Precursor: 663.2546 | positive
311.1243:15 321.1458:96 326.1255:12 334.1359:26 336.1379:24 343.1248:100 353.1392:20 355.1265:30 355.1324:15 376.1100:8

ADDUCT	[2M+Na]+
FORMULA	C17H18F2N2O2
INSTRUMENT	Bruker timsTOF Pro 2
COLLISION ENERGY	20 eV
CCS	241.0
